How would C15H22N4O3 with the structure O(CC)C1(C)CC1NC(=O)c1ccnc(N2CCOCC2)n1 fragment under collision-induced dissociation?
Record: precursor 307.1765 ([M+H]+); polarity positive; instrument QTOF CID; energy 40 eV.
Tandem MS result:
dominant (above 30% of base peak): 122.072 [C6H8N3+]	164.083 [C8H10N3O+]
intermediate (5-30%): 86.061 [C4H8NO+]	93.046	95.061	107.051	120.057 [C6H6N3+]	166.098 [C8H12N3O+]
